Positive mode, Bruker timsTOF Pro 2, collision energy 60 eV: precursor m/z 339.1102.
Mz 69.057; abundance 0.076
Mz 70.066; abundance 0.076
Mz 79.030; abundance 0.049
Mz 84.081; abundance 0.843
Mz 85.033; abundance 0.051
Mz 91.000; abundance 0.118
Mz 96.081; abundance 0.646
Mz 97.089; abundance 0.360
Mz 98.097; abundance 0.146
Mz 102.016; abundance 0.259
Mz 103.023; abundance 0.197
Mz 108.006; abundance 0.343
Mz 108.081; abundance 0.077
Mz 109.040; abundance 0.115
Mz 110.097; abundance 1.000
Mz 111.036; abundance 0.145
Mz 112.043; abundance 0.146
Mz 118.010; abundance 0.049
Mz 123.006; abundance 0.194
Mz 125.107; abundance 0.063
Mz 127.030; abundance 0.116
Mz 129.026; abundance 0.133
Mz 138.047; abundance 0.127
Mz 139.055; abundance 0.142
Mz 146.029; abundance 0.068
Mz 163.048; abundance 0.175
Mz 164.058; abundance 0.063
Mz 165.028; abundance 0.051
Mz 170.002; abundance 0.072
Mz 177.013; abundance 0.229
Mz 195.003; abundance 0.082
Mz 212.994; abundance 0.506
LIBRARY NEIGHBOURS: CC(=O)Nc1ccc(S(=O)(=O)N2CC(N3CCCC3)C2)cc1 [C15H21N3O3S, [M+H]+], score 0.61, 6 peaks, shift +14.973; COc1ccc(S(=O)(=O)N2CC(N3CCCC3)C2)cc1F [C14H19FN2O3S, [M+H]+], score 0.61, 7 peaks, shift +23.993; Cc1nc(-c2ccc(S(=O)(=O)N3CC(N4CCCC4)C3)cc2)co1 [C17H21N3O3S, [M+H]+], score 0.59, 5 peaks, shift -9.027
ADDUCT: [M+H]+
CANDIDATE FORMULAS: C12H17F3N4O2S (+1.5 ppm), C13H20ClFN2O5 (-4.6 ppm), C13H18F3N2O3P (+6.5 ppm), C22H14N2O2 (-7.7 ppm); 84 CHNOPSFCl formulas within 10 ppm
FORMULA: C12H17F3N4O2S
DIAGNOSTIC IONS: 70.066 = pyrrolinium (proline/pyrrolidine immonium)
GROUPS: tertiary amine, sulfonamide, pyrrolidine, pyrazole, trifluoromethyl
SMILES: Cn1ncc(C(F)(F)F)c1S(=O)(=O)N1CC(N2CCCC2)C1
